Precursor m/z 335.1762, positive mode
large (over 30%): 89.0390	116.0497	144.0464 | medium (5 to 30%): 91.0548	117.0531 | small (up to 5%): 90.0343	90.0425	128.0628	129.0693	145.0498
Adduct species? [M+H]+. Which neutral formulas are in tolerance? C15H27ClF4O (+0.8 ppm), C21H22N2O2 (+2.4 ppm), C14H27N2O5P (+9.5 ppm), C26H22 (-9.7 ppm); 40 CHNOPSFCl formulas within 10 ppm. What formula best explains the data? C21H22N2O2. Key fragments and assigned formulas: 116.0497 C8H6N+; 91.0548 C7H7+; 89.0390 C7H5+. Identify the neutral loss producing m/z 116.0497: C13H17NO2. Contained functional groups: amide, alcohol, nitrile, benzene ring, piperidine. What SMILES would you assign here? Cc1ccc(C(=O)N2CCCC(CO)(c3ccccc3)C2)cc1C#N. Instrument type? Bruker timsTOF Pro 2. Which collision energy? 60 eV. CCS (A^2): 184.7.
